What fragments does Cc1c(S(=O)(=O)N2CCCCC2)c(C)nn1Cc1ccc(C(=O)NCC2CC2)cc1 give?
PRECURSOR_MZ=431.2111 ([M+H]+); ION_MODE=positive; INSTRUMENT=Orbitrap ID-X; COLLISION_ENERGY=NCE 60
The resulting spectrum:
91.0540/100 = C7H7+; 118.0412/43 = C8H6O+; 160.1122/37 = C11H14N+; 105.0697/28; 170.0968/18 = C12H12N+; 133.1011/15; 117.0697/15; 116.0493/14 = C8H6N+; 90.0462/12 = C7H6+; 106.0650/11 = C7H8N+; 84.0806/11 = C5H10N+; 145.1013/10; 169.0889/10; 128.0620/9; 70.0649/8 = C4H8N+; 188.1073/8 = C12H14NO+
